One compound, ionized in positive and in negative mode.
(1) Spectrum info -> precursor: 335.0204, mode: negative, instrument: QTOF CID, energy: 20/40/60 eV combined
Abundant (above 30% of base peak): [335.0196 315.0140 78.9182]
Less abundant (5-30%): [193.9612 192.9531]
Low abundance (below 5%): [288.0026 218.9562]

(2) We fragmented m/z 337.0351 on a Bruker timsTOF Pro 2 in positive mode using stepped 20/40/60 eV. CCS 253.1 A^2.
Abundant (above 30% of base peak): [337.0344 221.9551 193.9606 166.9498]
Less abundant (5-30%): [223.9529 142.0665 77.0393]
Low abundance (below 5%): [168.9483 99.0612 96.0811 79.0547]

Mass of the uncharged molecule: 336.0277 from 335.0204 as [M-H]-, 336.0278 from 337.0351 as [M+H]+.
Which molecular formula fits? C15H14BrFN2O
Assign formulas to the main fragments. from the [M+H]+ precursor, 221.9551 C9H5BrNO+, 142.0665 C7H9FNO+, 96.0811 C6H10N+, 79.0547 C6H7+
Compound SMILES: O=C(c1cc2ccc(Br)cc2[nH]1)N1CC(F)(C2CC2)C1
